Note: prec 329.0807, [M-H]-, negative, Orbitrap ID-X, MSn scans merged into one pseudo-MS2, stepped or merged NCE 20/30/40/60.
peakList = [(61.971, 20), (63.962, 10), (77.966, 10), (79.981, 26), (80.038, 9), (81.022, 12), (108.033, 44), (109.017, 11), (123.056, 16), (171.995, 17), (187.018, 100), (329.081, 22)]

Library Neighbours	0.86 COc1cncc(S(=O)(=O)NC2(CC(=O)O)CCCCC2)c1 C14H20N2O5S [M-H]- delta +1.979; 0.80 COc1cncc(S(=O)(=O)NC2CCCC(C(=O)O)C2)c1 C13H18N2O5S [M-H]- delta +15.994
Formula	C13H18N2O6S
Precursor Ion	C13H17N2O6S-
Fragments	187.018 C6H7N2O3S-; 79.981 H2NO2S-; 61.971 NOS-
Smiles	COc1cncc(S(=O)(=O)NCC2(C(=O)O)CCOCC2)c1
